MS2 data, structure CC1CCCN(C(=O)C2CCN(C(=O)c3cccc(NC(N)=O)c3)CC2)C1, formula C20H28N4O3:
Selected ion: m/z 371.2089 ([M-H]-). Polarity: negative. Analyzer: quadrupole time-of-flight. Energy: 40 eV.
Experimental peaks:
93.035 (20%)(C6H5O-) 120.045 (11%)(C7H6NO-) 135.057 (100%)(C7H7N2O-) 147.054 (13%) 147.058 (10%)(C8H7N2O-) 203.116 (14%) 203.120 (7%)(C12H15N2O-) 204.123 (11%) 229.098 (47%)(C13H13N2O2-) 229.107 (9%) 230.094 (9%)(C12H12N3O2-) 328.204 (58%)(C19H26N3O2-)
